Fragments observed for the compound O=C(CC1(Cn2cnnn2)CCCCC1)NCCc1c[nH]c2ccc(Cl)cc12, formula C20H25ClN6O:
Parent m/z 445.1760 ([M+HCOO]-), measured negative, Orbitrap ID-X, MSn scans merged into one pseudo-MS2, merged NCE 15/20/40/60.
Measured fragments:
mass=41.0143;height=0.02
mass=41.9980;height=0.22
mass=152.1068;height=0.09
mass=193.0526;height=0.14
mass=194.1290;height=0.06
mass=218.0481;height=0.06
mass=219.0322;height=0.04
mass=371.1624;height=1.00
mass=399.1682;height=0.61
